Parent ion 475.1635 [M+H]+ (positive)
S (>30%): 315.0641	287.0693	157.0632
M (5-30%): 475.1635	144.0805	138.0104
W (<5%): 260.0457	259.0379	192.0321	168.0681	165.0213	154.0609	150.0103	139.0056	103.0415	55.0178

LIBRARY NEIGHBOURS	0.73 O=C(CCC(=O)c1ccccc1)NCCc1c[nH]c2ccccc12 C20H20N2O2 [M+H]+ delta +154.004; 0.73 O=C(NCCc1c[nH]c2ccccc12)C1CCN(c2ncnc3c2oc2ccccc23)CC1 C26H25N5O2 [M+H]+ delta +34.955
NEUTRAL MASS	474.1571
FORMULA	C25H23ClN6O2
SMILES	O=C(CCCc1nnc2c(=O)n(-c3ccc(Cl)cc3)ccn12)NCCc1c[nH]c2ccccc12
NAME	4-[7-(4-CHLOROPHENYL)-8-OXO-7H,8H-[1,2,4]TRIAZOLO[4,3-A]PYRAZIN-3-YL]-N-[2-(1H-INDOL-3-YL)ETHYL]BUTANAMIDE
INSTRUMENT	Orbitrap ID-X, MSn scans merged into one pseudo-MS2
COLLISION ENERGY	merged NCE 20/30/40/60
